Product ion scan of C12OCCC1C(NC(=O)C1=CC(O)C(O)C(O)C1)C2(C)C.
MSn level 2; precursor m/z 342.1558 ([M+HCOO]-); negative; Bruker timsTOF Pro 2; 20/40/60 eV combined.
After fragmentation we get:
# Intense
111.0444 [C6H7O2-], 260.1289 [C15H18NO3-], 278.1397 [C15H20NO4-], 296.1503 [C15H22NO5-], 342.1554
# Moderate
93.0340 [C6H5O-], 188.0713 [C11H10NO2-], 222.1137 [C12H16NO3-], 250.1447 [C14H20NO3-], 252.1238 [C13H18NO4-]
# Faint
81.0341 [C5H5O-], 85.0286 [C4H5O2-]
